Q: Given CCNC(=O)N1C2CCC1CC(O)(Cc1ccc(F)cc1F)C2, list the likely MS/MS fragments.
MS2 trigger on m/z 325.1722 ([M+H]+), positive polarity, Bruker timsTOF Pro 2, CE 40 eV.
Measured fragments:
strong (>30%): 127.0362 254.1359
medium (5-30%): 79.0550 84.0817 105.0705 141.0516 153.0517 191.0674 219.0987
weak (<5%): 77.0393 171.0611 177.0516
CCS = 175.6
